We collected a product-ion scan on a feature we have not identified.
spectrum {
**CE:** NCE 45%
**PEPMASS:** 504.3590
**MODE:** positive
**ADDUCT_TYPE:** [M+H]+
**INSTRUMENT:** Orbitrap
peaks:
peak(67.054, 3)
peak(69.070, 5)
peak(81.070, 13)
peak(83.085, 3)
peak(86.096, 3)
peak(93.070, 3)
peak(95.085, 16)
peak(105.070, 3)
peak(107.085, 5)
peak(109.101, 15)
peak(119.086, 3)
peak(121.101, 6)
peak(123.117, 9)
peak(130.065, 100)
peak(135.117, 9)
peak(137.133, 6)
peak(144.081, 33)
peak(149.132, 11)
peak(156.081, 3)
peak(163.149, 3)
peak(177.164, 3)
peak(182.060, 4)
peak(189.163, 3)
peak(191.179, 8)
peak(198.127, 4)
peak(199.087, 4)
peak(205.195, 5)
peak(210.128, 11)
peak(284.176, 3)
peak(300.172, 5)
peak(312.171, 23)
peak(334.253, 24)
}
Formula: C32H45N3O2
Groups: lactam; aniline nitrogen; benzene ring; piperidine; piperazine; pyrrolidine
Smiles: CC(C)CC1NC(=O)C2CC34CC5C6(C)CCCC(C)(C)C6CCC5(C)N(c5ccccc53)C4N2C1=O
